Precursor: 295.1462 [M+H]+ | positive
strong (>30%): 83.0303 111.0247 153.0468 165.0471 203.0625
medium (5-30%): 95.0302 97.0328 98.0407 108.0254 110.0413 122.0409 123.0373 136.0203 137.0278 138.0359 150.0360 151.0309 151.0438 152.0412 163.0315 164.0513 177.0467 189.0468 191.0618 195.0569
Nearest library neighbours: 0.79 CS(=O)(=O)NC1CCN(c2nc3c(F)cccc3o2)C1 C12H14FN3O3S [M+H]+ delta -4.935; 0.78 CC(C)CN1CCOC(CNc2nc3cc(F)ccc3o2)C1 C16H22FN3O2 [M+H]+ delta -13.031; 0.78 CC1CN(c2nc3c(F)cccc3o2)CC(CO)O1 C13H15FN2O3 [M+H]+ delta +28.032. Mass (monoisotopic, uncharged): 294.1380. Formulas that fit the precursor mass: C15H19FN2O3 (+3.2 ppm), C15H19F5 (-6.0 ppm), C18H18N2O2 (+7.1 ppm); 27 CHNOPSFCl formulas within 10 ppm. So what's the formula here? C15H19FN2O3. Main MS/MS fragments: 203.0625 C11H8FN2O+; 177.0467 C9H6FN2O+; 165.0471 C8H6FN2O+; 153.0468 C7H6FN2O+; 138.0359 C7H5FNO+; 137.0278 C7H4FNO+; 123.0373 C6H4FN2+; 108.0254 C6H3FN+. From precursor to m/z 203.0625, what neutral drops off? C4H12O2. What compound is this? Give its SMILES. COCC1CN(c2nc3cc(F)ccc3o2)CC(C)(C)O1. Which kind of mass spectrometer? Bruker timsTOF Pro 2. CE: 60 eV. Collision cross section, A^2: 165.2.
